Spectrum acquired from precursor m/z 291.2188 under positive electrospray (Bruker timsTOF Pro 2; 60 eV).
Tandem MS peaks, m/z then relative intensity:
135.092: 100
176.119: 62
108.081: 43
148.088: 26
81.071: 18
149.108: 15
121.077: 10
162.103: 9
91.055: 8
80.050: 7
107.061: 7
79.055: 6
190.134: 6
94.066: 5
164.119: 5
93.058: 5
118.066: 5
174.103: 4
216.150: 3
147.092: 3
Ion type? [M+H]+
Can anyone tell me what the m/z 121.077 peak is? C7H9N2+
The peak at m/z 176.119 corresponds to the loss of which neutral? C6H13NO
Candidate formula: C16H26N4O
Name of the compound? 2-{[1-(2-methyl-5,6,7,8-tetrahydroquinazolin-4-yl)piperidin-4-yl]amino}ethan-1-ol
Structural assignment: Cc1nc2c(c(N3CCC(NCCO)CC3)n1)CCCC2
